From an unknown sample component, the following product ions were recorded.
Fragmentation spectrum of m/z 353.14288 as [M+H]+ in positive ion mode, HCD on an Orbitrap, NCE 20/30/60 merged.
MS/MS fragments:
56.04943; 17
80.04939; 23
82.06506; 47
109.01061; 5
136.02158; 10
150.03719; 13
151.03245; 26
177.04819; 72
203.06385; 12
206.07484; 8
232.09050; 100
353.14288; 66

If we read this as [M+H]+, the neutral should be 353.14288 - 1.0073 = 352.1356 Da.
Got 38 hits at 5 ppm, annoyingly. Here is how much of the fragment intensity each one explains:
C19H20N4OS -0.5 ppm, 100%
C9H18F2N10OS +0.6 ppm, 100%
C16H21FN4O2S -3.8 ppm, 100%
C12H17FN10S +3.9 ppm, 100%
Fragment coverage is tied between C19H20N4OS and C12H17FN10S; the assignment is C19H20N4OS (-0.5 ppm, RDBE 12).
With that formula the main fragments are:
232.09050 C12H14N3S+, loss of C7H7NO
177.04819 C9H9N2S+, loss of C10H12N2O
151.03245 C7H7N2S+, loss of C12H14N2O
82.06506 C5H8N+, loss of C14H13N3OS
80.04939 C5H6N+, loss of C14H15N3OS
Which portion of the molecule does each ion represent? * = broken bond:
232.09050 *CN1CCN(c2nc3ccccc3s2)CC1
151.03245 *N(*)c1nc2ccccc2s1
Solution: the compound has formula C19H20N4OS and SMILES O=C(CN1CCN(c2nc3ccccc3s2)CC1)Nc1ccccc1.
